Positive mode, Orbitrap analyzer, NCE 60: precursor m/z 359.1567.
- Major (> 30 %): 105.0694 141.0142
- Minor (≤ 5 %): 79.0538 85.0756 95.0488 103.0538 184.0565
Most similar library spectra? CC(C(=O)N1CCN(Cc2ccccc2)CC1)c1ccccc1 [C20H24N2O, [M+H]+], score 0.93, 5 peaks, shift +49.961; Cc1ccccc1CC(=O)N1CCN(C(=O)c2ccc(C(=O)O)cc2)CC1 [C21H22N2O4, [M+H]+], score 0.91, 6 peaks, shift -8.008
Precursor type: [M+H]+
What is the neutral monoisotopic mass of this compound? 358.1493
Which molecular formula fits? C20H20F2N2O2
Peak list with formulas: 184.0565 C9H8F2NO+; 141.0142 C7H3F2O+; 105.0694 C8H9+
Give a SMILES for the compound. Cc1ccc(CC(=O)N2CCN(C(=O)c3ccc(F)cc3F)CC2)cc1
